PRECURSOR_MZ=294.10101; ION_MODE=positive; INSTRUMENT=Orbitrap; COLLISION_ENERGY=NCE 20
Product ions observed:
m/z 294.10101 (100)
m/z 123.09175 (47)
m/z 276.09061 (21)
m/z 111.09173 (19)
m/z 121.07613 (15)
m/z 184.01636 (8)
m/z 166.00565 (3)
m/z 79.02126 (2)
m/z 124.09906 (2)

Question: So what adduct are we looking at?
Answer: [M+H]+
Question: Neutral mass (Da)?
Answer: 293.0931
Question: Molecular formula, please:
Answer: C14H16ClN3O2
Question: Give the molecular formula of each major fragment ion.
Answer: 276.09061 C14H15ClN3O+, 184.01636 C8H7ClNO2+, 166.00565 C8H5ClNO+, 123.09175 C7H11N2+, 121.07613 C7H9N2+, 111.09173 C6H11N2+
Question: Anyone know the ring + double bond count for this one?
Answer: 8
Question: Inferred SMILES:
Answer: CCc1nn(C)cc1CNc1ccc(Cl)c(C(=O)O)c1
Question: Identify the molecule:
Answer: 2-chloro-5-{[(3-ethyl-1-methyl-1H-pyrazol-4-yl)methyl]amino}benzoic acid
